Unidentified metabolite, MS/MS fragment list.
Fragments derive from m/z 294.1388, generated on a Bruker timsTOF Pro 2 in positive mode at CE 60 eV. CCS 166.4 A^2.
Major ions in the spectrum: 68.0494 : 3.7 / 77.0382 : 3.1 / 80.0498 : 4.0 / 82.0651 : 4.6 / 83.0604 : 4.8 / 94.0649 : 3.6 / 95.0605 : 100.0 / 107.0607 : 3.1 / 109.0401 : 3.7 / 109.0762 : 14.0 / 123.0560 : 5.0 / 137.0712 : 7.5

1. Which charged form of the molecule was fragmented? [M+H]+
2. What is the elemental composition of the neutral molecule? C13H19N5OS
3. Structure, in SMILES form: s1nc(CC)nc1NC1CCCOC1c1cnn(C)c1
